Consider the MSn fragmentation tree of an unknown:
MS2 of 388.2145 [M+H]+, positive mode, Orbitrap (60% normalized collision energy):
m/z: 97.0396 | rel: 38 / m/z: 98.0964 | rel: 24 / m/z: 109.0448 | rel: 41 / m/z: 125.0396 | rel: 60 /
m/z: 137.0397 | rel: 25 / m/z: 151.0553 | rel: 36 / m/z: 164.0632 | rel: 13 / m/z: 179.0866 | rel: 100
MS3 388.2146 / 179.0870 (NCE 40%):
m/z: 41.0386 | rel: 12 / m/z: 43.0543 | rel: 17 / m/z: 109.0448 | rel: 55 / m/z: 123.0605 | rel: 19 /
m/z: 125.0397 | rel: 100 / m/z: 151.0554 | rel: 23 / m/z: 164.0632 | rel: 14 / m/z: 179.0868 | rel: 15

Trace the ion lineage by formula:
C20H27FN5O2+, minus C9H15N5O gives C11H12FO+
- MolecularFormula: C20H26FN5O2
- What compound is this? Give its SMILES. CC1(C)CC(NC(=O)N2CCC(Cn3ccnn3)CC2)c2ccc(F)cc2O1
